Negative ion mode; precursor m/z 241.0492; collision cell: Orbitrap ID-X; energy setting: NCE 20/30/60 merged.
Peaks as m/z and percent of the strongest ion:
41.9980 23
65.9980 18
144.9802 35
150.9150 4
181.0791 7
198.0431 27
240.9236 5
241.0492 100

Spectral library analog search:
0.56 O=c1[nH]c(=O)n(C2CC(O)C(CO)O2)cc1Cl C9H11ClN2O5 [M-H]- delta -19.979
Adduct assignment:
[M-H]-
Monoisotopic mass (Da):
242.0571
Formula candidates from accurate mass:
C9H19ClOS2 (-0.4 ppm), C9H11ClN4O2 (-2.4 ppm), C6H14N2O6S (-3.2 ppm); 13 CHNOPSFCl formulas within 5 ppm
What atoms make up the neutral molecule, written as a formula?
C9H11ClN4O2
Precursor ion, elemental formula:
C9H10ClN4O2-
Elucidated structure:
N=C1CCCN1Cc1nc(O)nc(O)c1Cl
Which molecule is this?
Tipiracil
